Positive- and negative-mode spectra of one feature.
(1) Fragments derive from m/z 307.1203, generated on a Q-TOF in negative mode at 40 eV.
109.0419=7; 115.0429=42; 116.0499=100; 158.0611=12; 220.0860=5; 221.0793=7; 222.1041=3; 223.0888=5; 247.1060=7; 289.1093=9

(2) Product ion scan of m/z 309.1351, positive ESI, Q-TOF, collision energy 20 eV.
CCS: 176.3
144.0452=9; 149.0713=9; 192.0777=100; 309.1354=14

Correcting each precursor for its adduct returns 308.1276 from 307.1203 as [M-H]-; 308.1278 from 309.1351 as [M+H]+.
1. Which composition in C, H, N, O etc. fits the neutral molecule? C17H16N4O2
2. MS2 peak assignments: from the [M-H]- precursor, 289.1093 C17H13N4O-, 158.0611 C10H8NO-, 116.0499 C8H6N-, 115.0429 C8H5N-, 109.0419 C5H5N2O-
3. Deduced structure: Cn1cnc2c(c1=O)CCN(C(=O)c1cc3ccccc3[nH]1)C2
